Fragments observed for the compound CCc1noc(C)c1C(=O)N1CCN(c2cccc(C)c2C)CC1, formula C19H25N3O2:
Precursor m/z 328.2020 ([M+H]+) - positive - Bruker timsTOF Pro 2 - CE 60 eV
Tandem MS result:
148.113 = 0.05
134.097 = 0.02
133.089 = 0.06
132.081 = 0.02
96.044 = 0.18
82.029 = 0.03
68.013 = 1.00
CCS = 184.2
